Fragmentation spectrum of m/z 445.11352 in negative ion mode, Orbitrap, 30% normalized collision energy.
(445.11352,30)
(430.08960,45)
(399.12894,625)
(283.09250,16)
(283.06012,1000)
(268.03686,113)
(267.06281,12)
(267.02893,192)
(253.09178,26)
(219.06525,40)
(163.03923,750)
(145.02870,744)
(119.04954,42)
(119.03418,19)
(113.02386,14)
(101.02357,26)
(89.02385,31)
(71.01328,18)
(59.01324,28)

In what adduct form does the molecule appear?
[M-H]-
Formulas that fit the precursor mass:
C22H22O10 (-1.1 ppm), C18H18F4N4O5 (-1.2 ppm), C25H20FN2O3P (+2.8 ppm); 158 CHNOPSFCl formulas within 5 ppm
Write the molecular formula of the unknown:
C22H22O10
Fragment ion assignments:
283.06012 C16H11O5-; 268.03686 C15H8O5-; 267.02893 C15H7O5-; 163.03923 C9H7O3-; 145.02870 C9H5O2-
Which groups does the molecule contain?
phenol, alcohol, methoxy, glycoside, benzene ring
What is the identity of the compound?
Oroxylin 7-O-glucoside
Can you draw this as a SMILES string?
COc1c(OC2OC(CO)C(O)C(O)C2O)cc2oc(-c3ccccc3)cc(=O)c2c1O
